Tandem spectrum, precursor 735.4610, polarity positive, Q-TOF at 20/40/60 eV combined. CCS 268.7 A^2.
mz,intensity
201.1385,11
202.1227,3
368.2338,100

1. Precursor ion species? [2M+H]+
2. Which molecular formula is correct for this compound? C22H29N3O2
3. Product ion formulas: 368.2338 C22H30N3O2+; 201.1385 C13H17N2+
4. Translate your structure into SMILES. CCC(=O)N1CCCC(C(=O)Nc2c(C(C)C)c(C)nc3ccccc23)C1
